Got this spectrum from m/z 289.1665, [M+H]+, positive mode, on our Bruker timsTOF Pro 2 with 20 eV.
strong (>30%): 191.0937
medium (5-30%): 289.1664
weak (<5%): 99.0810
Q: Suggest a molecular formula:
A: C15H20N4O2
Q: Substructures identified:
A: methoxy, pyridine
Q: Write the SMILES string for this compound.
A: c1c(-c2nc(C3(OC)CCCC3)no2)cncc1N(C)C
